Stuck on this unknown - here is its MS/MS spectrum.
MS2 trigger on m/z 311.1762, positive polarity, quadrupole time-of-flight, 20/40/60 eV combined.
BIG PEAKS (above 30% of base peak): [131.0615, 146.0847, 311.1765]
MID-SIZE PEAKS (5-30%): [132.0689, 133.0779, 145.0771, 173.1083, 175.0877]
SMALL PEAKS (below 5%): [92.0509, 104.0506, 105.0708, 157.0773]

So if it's [M+H]+, the molecule itself is 311.1762 - 1.0073 = 310.1689 Da.
Taking C19H22N2O2 from the 25 candidates at 10 ppm (+2.6 ppm error, RDBE 10).
Diagnostic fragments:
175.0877 C10H11N2O+, loss of C9H12O
173.1083 C11H13N2+, loss of C8H10O2
146.0847 C9H10N2+, loss of C10H13O2
145.0771 C9H9N2+, loss of C10H14O2
133.0779 C8H9N2+, loss of C11H14O2
132.0689 C8H8N2+, loss of C11H15O2
131.0615 C8H7N2+, loss of C11H16O2
Substructure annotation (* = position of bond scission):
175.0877 *C(O)Cn1c(C)nc2ccccc21
173.1083 *CC(*)Cn1c(C)nc2ccccc21
146.0847 *Cn1c(C)nc2ccccc21
145.0771 *Cn1c(C)nc2ccccc21
Answer: C19H22N2O2, Cc1ccc(OCC(O)Cn2c(C)nc3ccccc32)c(C)c1
